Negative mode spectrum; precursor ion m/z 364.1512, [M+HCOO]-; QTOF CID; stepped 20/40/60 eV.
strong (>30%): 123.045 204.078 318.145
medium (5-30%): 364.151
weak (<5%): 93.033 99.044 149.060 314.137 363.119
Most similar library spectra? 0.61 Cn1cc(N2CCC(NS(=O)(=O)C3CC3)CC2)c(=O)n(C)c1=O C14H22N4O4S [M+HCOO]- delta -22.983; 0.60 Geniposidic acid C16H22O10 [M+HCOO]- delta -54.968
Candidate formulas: C16H21N3O4 (-0.7 ppm), C13H25ClF3NO2 (+1.3 ppm), C12H25F3NO3P (+1.8 ppm), C19H20F3N (-5.6 ppm), C15H26ClNO4 (-6.4 ppm); 31 CHNOPSFCl formulas within 10 ppm
Based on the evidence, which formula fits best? C16H21N3O4
Major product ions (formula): 318.145 C16H20N3O4-, 204.078 C10H10N3O2-, 123.045 C7H7O2-, 99.044 C5H7O2-, 93.033 C6H5O-
Give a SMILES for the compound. OCc1cccc(OCc2cn(CC3(O)CCCOC3)nn2)c1
